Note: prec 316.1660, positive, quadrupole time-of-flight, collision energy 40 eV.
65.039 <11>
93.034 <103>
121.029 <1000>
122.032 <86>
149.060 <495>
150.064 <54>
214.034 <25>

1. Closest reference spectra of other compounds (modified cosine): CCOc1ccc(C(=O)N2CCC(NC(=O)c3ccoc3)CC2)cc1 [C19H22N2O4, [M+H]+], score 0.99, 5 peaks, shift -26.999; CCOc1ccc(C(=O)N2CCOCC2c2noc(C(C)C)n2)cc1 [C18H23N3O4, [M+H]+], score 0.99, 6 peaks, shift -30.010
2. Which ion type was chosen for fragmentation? [M+H]+
3. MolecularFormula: C17H21N3O3
4. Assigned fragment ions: 149.060 C9H9O2+, 121.029 C7H5O2+, 93.034 C6H5O+
5. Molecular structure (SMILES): CCOc1ccc(C(=O)NC2CCOC2c2cnn(C)c2)cc1
